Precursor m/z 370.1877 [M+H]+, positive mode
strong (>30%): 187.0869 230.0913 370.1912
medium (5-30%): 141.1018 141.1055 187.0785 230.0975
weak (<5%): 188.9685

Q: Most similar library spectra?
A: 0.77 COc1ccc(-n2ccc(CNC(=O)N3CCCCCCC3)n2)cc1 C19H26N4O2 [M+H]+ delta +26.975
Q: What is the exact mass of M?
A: 369.1801
Q: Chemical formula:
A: C19H23N5O3
Q: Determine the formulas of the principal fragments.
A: 230.0913 C12H12N3O2+, 187.0869 C11H11N2O+, 141.1018 C7H13N2O+
Q: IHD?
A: 11
Q: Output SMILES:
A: COc1ccc(-n2ccc(CNC(=O)N3CCC4(CNC(=O)C4)C3)n2)cc1
Q: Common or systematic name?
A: N-{[1-(4-methoxyphenyl)-1H-pyrazol-3-yl]methyl}-8-oxo-2,7-diazaspiro[4.4]nonane-2-carboxamide
Q: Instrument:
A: Bruker timsTOF Pro 2
Q: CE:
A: 20 eV
Q: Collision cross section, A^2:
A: 193.3
